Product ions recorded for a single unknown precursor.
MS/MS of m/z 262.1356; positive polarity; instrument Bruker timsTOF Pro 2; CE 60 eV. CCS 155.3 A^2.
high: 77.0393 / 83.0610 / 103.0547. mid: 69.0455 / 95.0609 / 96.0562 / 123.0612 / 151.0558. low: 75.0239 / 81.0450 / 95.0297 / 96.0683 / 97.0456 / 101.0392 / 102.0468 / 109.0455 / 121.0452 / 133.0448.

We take [M+H]+, so the intact neutral weighs 262.1356 - 1.0073 = 261.1283 Da.
Mass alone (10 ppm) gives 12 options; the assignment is C14H16FN3O, error +2.2 ppm, RDBE 8.
Product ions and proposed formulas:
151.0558 C9H8FO+, loss of C5H9N3
123.0612 C8H8F+, loss of C6H9N3O
103.0547 C8H7+, loss of C6H10FN3O
96.0683 C5H8N2+, loss of C9H9FNO
95.0609 C5H7N2+, loss of C9H10FNO
83.0610 C4H7N2+, loss of C10H10FNO
69.0455 C3H5N2+, loss of C11H12FNO
Proposed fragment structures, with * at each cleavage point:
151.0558 *C1CCOc2ccc(F)cc21
96.0683 *Cc1cncn1C
95.0609 *Cc1cncn1C
83.0610 *c1cncn1C
We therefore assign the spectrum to Cn1cncc1CNC1CCOc2ccc(F)cc21, a compound of formula C14H16FN3O.
